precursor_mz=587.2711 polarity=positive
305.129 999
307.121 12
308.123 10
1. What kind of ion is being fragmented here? [2M+Na]+
2. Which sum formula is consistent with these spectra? C14H22N2O2S
3. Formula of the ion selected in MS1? C28H44N4NaO4S2+
4. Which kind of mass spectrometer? Bruker timsTOF Pro 2
5. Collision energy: 20 eV
6. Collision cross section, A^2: 232.4
